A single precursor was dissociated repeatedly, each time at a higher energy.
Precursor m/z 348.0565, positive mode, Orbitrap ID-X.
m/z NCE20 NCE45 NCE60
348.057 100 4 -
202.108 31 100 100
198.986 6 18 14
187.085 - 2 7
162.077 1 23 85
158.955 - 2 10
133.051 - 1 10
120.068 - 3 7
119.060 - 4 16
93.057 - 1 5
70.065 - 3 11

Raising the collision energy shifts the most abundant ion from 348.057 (C13H15BrN7+) to 202.108 (C10H12N5+).
{"adduct": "[M+H]+", "fragments": "202.108 C10H12N5+; 198.986 C7H8BrN2+; 162.077 C7H8N5+; 119.060 C7H7N2+; 70.065 C4H8N+", "formula": "C13H14BrN7", "smiles": "Cn1ncc2c(N3CC(Cn4cc(Br)cn4)C3)ncnc21"}
